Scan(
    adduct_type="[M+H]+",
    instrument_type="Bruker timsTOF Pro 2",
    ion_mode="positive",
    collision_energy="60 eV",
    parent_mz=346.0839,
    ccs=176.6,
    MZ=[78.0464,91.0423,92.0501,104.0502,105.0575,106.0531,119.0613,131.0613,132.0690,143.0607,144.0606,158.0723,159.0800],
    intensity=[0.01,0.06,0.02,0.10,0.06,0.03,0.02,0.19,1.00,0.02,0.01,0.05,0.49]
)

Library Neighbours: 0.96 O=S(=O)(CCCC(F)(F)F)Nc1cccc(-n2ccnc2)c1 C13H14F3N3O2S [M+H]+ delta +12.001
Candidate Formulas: C14H14F3N3O2S (+2.1 ppm), C19H12ClN5 (-4.3 ppm), C11H12F5N3O4 (+5.3 ppm), C9H17FN3O8P (+8.4 ppm); 98 CHNOPSFCl formulas within 10 ppm
Formula: C14H14F3N3O2S
Precursor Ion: C14H15F3N3O2S+
Smiles: C1(CS(=O)(=O)Nc2cccc(-n3ccnc3)c2)(C(F)(F)F)CC1
